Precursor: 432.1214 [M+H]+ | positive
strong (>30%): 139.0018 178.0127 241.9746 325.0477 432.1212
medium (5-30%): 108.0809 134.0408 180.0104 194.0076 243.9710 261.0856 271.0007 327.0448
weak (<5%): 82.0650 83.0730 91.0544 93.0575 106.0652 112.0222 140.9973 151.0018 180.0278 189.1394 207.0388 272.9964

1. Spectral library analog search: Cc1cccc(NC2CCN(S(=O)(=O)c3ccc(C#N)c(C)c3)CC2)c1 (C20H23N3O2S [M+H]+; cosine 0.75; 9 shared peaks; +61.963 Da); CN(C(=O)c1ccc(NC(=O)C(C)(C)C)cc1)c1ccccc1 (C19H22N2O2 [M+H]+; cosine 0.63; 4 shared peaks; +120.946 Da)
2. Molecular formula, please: C21H22FN3O2S2
3. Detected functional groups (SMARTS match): aniline nitrogen, sulfonamide, benzene ring, piperidine, thiazole, aryl fluoride
4. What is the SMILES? Cc1ccccc1NC1CCN(S(=O)(=O)c2csc(-c3ccc(F)cc3)n2)CC1
5. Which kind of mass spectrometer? Bruker timsTOF Pro 2
6. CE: stepped 20/40/60 eV
7. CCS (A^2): 203.2
